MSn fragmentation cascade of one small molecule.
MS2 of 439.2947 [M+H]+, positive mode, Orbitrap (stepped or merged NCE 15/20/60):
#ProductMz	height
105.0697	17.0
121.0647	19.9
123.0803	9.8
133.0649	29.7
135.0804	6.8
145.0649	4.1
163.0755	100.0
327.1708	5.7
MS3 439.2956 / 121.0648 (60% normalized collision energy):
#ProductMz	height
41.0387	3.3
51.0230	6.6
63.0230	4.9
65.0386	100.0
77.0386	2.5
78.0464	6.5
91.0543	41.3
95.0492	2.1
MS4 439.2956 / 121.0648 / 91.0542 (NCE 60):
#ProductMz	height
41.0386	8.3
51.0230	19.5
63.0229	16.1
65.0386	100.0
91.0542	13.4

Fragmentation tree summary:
C27H39N2O3+, minus C19H30N2O2 gives C8H9O+, minus CH2O gives C7H7+
Q: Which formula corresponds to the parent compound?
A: C27H38N2O3
Q: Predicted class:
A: Benzoic acids and derivatives
Q: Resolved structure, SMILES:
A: CCCC(N(NC(=O)c1cccc(OC)c1CC)C(=O)c1cc(C)cc(C)c1)C(C)(C)C
Q: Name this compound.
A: Veledimex
